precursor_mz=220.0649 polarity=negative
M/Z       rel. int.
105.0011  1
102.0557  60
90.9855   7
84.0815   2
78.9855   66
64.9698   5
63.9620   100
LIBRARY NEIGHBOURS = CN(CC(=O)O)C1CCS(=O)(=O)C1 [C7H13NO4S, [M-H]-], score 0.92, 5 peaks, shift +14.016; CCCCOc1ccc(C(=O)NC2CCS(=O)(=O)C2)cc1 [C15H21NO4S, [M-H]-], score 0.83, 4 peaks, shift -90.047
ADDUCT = [M-H]-
CANDIDATE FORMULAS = C8H15NO4S (0.0 ppm), C11H12ClN3 (+0.9 ppm), C6H9F2N5O2 (-1.2 ppm), C8H13ClFN3O (-4.3 ppm); 6 CHNOPSFCl formulas within 5 ppm
FORMULA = C8H15NO4S
FRAGMENTS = 102.0557 C4H8NO2-; 90.9855 C2H3O2S-; 78.9855 CH3O2S-; 64.9698 HO2S-; 63.9620 O2S-
GROUPS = carboxylic acid; sulfone; tertiary amine
SMILES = C1CS(=O)(=O)CCN1C(C)(C)C(=O)O
INSTRUMENT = Orbitrap ID-X
COLLISION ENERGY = NCE 60
